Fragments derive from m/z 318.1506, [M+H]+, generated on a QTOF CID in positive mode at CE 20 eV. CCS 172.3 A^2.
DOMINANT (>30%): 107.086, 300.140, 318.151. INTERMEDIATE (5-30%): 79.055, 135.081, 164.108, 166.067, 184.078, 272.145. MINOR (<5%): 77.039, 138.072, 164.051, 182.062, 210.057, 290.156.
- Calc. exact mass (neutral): 317.1427
- Precursor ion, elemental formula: C18H21FNO3+
- Give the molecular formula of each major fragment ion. 300.140 C18H19FNO2+; 272.145 C17H19FNO+; 184.078 C9H11FNO2+; 166.067 C9H9FNO+; 164.051 C9H7FNO+; 138.072 C8H9FN+; 135.081 C9H11O+; 107.086 C8H11+
- Deduce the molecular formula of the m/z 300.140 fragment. C18H19FNO2+
- So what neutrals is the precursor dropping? H2O (water) to 300.140, CH2O2 (formic acid (or H2O + CO)) to 272.145
- MolecularFormula: C18H20FNO3
- Double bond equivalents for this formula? 9
- What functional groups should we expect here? carboxylic acid; amide; benzene ring; aryl fluoride
- Candidate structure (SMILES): O=C(O)C(CNC(=O)C1CC2C=CC1CC2)c1ccc(F)cc1
